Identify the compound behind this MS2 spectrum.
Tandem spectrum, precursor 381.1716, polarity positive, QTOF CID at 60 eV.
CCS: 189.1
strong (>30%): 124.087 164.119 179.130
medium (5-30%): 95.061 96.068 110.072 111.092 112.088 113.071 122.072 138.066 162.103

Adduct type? [M+H]+. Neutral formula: C16H24N6O3S. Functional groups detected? lactam; sulfonamide; imidazole; pyrazole. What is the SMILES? Cc1cc(N2CCCC(NS(=O)(=O)c3c[nH]c(C(C)C)n3)C2=O)n(C)n1.
